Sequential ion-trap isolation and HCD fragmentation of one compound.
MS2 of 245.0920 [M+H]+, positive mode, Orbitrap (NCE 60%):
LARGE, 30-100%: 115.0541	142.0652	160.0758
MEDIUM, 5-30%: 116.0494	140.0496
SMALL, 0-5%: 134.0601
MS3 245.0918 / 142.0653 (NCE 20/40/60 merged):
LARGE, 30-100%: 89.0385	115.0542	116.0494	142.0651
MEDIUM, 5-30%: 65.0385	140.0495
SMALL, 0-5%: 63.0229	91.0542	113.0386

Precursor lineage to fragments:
C13H13N2O3+, minus C3H5NO3 gives C10H8N+
FORMULA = C13H12N2O3
SMILES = Cc1cc(C(=O)NCC(=O)O)nc2ccccc12
